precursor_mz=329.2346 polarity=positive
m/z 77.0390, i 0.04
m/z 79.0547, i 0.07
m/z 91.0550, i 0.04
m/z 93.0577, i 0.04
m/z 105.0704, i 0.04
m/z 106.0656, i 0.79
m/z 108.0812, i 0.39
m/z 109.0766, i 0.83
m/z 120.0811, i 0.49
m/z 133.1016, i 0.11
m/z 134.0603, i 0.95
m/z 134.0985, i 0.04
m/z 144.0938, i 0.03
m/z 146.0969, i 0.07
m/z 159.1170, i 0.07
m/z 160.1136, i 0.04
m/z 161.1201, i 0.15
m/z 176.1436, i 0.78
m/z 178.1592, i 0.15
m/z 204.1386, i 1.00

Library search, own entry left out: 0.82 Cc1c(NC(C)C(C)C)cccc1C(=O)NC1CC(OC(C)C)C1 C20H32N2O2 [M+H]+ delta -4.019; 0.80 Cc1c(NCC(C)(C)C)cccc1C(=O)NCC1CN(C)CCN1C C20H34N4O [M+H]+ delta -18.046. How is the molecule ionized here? [M+H]+. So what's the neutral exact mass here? 328.2263. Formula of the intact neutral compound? C19H28N4O. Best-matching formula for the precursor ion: C19H29N4O+. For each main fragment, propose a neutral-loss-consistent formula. 204.1386 C13H18NO+, 134.0603 C8H8NO+, 109.0766 C6H9N2+. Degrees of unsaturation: 8. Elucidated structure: Cc1c(NCC(C)(C)C)cccc1C(=O)NCCc1cnn(C)c1. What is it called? 3-[(2,2-dimethylpropyl)amino]-2-methyl-N-[2-(1-methyl-1H-pyrazol-4-yl)ethyl]benzamide. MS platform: Bruker timsTOF Pro 2. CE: 40 eV. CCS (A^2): 193.0.
